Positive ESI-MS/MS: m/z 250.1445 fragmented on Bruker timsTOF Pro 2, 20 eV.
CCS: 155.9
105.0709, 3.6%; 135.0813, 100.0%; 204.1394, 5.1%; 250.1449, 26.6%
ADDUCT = [M+H]+
CANDIDATE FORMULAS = C7H19N7OS (+0.2 ppm), C14H19NO3 (+2.9 ppm), C12H21F2NS (+3.8 ppm); 8 CHNOPSFCl formulas within 10 ppm
FORMULA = C14H19NO3
FRAGMENTS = 204.1394 C13H18NO+, 135.0813 C9H11O+, 105.0709 C8H9+
RDBE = 6
SMILES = COc1ccc(CCN2CCCC2C(=O)O)cc1
